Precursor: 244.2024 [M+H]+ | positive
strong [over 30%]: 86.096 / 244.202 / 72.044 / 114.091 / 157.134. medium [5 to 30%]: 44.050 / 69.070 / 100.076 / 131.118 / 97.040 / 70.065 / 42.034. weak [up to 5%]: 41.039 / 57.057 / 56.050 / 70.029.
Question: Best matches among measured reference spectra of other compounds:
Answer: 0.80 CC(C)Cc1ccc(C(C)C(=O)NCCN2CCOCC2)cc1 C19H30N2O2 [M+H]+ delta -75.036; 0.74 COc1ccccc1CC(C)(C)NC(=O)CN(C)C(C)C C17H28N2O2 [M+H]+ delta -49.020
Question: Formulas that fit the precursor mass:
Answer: C12H25N3O2 (+1.8 ppm)
Question: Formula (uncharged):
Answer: C12H25N3O2
Question: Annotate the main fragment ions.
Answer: 157.134 C8H17N2O+; 131.118 C6H15N2O+; 114.091 C6H12NO+; 100.076 C5H10NO+; 86.096 C5H12N+; 72.044 C3H6NO+; 69.070 C5H9+; 44.050 C2H6N+
Question: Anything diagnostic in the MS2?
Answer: 100.076 = methylene-morpholinium; 86.096 = leucine/isoleucine immonium
Question: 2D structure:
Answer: CCC(C)C(N)C(=O)NCCN1CCOCC1
Question: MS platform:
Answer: Orbitrap ID-X, MSn scans merged into one pseudo-MS2
Question: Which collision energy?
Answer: merged NCE 20/30/40/60
